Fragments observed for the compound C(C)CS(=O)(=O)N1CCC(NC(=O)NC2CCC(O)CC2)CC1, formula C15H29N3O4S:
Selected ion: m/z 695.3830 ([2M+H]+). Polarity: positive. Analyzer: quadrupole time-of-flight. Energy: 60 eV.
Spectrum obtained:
83.0720:3.1
84.0806:17.4
116.1067:6.3
126.1271:3.5
136.0432:47.0
138.0380:3.3
148.0419:2.5
190.0904:100.0
191.0865:2.9
192.0844:3.5
209.1100:3.4
